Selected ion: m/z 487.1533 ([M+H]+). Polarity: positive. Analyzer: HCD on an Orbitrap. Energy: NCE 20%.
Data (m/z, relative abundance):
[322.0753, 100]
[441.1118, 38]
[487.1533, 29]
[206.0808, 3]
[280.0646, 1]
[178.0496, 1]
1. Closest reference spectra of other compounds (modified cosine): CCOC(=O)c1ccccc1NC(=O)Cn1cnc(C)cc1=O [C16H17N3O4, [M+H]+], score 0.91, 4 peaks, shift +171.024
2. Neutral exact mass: 486.1474
3. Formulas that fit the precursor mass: C25H22N6O3S (-2.9 ppm), C20H28ClFN6OS2 (+4.5 ppm), C21H28Cl2N4O5 (+4.8 ppm); 207 CHNOPSFCl formulas within 5 ppm
4. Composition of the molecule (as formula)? C25H22N6O3S
5. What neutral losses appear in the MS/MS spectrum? C2H6O (ethanol) to 441.1118
6. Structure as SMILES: CCOC(=O)c1ccccc1NC(=O)CSc1nnc2c3cc(-c4ccc(C)cc4)nn3ccn12
